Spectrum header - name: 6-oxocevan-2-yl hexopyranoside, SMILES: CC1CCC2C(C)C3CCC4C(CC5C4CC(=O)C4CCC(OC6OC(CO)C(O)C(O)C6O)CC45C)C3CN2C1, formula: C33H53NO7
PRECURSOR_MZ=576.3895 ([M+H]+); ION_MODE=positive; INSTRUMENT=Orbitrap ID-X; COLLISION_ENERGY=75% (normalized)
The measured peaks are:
576.3888 100 C33H54NO7+, 98.0960 90 C6H12N+, 414.3372 65 C27H44NO2+, 396.3259 27 C27H42NO+, 81.0694 11 C6H9+, 95.0856 10 C7H11+
